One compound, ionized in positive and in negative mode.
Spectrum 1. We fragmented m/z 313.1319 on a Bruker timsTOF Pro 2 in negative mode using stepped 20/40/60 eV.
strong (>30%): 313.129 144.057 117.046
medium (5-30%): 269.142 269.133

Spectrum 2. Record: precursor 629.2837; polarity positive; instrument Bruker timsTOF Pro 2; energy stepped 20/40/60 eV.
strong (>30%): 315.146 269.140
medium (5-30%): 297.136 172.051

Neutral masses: 314.1392 from 313.1319 as [M-H]-; 314.1382 from 629.2837 as [2M+H]+.
FORMULA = C16H18N4O3
FRAGMENTS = from the [M-H]- precursor, 269.142 C15H17N4O-; 144.057 C8H6N3-
SMILES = CC1(C(=O)O)CCCN(C(=O)c2ncn(-c3ccccc3)n2)C1
